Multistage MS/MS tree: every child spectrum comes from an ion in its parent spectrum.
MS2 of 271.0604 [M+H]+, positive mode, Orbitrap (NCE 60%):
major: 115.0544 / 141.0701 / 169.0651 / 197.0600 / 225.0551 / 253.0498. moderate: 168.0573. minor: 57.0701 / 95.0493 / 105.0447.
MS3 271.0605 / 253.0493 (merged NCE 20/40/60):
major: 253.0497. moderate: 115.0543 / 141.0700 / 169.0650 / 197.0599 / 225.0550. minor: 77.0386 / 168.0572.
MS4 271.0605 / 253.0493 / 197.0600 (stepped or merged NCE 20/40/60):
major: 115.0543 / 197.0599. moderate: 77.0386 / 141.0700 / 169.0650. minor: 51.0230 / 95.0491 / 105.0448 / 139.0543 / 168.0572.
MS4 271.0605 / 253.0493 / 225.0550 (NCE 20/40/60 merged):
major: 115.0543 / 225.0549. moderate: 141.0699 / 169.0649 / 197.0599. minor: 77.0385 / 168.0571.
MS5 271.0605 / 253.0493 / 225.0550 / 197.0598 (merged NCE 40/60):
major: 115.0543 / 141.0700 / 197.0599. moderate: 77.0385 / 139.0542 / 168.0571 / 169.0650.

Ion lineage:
C15H11O5+, minus H2O gives C15H9O4+, minus C2O2 gives C13H9O2+
C15H11O5+, minus H2O gives C15H9O4+, minus CO gives C14H9O3+, minus CO gives C13H9O2+
{"formula": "C15H10O5", "smiles": "Cc1cc(O)c2c(=O)c3c(O)cccc3c(=O)oc2c1", "name": "Alternaphenol B"}
